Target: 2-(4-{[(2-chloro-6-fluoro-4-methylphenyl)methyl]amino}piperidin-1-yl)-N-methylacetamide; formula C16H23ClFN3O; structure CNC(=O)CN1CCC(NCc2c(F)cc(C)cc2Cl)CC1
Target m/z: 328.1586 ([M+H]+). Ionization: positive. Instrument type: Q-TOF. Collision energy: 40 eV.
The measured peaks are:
{[157.0222, 14] C8H7ClF+ | [155.1180, 12] C8H15N2O+ | [124.0758, 14] C7H10NO+ | [101.0712, 26] C4H9N2O+ | [96.0811, 100] C6H10N+ | [84.0810, 25] C5H10N+}
CCS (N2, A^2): 173.1
